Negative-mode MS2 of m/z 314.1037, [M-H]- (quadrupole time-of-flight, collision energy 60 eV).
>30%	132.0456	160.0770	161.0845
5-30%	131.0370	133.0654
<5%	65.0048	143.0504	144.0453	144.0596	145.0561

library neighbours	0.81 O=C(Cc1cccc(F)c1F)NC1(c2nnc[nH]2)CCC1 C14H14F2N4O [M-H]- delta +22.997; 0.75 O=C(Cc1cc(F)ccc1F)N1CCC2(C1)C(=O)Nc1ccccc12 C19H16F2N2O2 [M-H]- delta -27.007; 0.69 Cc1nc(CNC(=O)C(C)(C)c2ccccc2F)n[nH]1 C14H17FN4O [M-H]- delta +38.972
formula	C17H17NO5
precursor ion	C17H16NO5-
smiles	o1cc(C(=O)O)cc1C(=O)N1CCCCc2cc(OC)ccc21
